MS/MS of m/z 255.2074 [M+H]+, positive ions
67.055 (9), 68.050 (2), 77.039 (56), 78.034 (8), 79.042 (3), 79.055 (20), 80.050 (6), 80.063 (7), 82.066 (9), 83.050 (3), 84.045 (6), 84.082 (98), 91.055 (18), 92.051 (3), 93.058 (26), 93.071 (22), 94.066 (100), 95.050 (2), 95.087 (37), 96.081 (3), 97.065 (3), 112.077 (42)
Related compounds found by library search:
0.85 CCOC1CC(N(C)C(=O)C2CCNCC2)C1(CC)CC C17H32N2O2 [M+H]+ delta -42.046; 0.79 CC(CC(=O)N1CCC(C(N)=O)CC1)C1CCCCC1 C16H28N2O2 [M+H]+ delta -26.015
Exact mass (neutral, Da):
254.1994
What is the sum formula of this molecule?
C14H26N2O2
Indicative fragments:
84.082 = tetrahydropyridinium (piperidine type)
How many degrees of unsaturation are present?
3
Notes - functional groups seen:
amide, methoxy, secondary amine, piperidine
Predicted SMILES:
COC1(C)CC(NC(=O)C2CCNCC2)C1(C)C
Instrument:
Bruker timsTOF Pro 2
Energy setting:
60 eV
Collision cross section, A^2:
168.5
